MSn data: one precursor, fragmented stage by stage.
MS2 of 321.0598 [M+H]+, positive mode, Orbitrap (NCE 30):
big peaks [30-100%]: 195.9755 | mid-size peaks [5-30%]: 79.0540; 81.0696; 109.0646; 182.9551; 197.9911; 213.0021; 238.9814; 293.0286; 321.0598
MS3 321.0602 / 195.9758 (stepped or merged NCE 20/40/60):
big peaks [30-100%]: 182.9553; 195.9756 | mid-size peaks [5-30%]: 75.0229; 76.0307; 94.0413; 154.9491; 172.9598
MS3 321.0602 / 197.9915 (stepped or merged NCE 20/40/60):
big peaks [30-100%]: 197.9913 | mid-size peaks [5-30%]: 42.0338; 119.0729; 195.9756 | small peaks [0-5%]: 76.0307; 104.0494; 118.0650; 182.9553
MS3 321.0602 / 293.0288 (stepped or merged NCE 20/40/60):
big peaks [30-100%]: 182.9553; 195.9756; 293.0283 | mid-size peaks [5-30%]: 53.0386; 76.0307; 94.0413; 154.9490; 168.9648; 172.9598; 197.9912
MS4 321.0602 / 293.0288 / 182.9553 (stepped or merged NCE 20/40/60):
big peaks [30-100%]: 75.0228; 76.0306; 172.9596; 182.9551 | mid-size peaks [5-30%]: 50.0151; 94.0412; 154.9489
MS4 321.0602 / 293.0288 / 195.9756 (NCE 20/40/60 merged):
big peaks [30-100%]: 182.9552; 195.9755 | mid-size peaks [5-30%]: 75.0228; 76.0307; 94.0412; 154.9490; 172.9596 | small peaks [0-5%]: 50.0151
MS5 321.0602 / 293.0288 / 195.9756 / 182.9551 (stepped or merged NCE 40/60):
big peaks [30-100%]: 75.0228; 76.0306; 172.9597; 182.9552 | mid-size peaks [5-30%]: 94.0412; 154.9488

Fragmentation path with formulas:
C15H18BrN2O+, minus C7H11NO gives C8H7BrN+
C15H18BrN2O+, minus C7H9NO gives C8H9BrN+
C15H18BrN2O+, minus C2H4 gives C13H14BrN2O+, minus C5H7NO gives C8H7BrN+
1. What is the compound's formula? C15H17BrN2O
2. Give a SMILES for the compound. CC(=NNC(=O)C1CC12CCC2)c1ccc(Br)cc1
